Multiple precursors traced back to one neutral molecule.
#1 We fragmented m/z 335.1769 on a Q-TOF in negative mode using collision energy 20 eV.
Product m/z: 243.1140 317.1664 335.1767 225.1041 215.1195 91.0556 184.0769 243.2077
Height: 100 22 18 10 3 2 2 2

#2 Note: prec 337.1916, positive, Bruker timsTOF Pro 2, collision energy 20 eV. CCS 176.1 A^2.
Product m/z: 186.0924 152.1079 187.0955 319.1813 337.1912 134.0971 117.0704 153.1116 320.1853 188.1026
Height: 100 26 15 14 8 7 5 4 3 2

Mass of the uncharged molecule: 336.1842 from 335.1769 as [M-H]-, 336.1843 from 337.1916 as [M+H]+.
- Chemical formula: C21H24N2O2
- What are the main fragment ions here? from the [M+H]+ precursor, 319.1813 C21H23N2O+, 186.0924 C12H12NO+, 152.1079 C9H14NO+, 134.0971 C9H12N+, 117.0704 C9H9+
- Structural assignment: O=C(CCCc1c[nH]c2ccccc12)NCC(O)Cc1ccccc1
